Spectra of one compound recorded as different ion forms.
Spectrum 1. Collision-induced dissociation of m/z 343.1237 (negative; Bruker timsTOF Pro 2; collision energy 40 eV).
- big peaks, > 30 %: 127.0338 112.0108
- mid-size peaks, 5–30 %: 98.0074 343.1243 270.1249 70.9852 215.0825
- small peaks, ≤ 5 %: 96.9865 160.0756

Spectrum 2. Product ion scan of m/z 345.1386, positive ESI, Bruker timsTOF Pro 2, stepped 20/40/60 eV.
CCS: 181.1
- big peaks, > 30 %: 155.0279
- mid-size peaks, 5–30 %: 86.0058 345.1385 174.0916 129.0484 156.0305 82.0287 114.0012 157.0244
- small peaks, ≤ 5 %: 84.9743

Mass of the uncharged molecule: 344.1310 from 343.1237 as [M-H]-; 344.1313 from 345.1386 as [M+H]+.
{"formula": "C17H20N4O2S", "fragments": "from the [M+H]+ precursor, 174.0916 C11H12NO+, 155.0279 C6H7N2OS+, 129.0484 C5H9N2S+, 82.0287 C4H4NO+", "smiles": "CNc1snc(C)c1C(=O)NCc1cccc(N2CCCC2=O)c1"}
